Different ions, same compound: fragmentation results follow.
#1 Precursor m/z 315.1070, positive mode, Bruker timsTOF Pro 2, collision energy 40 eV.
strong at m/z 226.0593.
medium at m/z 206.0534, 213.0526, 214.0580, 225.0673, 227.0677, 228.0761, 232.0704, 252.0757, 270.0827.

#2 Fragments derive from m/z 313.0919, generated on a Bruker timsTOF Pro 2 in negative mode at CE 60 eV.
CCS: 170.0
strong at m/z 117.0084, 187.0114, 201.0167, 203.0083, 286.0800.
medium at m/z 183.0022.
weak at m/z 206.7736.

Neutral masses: 314.0997 from 315.1070 as [M+H]+, 314.0992 from 313.0919 as [M-H]-.
FORMULA: C13H13F3N4O2
FRAGMENTS: from the [M-H]- precursor, 286.0800 C12H11F3N3O2-
SMILES: CC1OCCN(c2nc(C(F)(F)F)ccc2C#N)C1C(N)=O
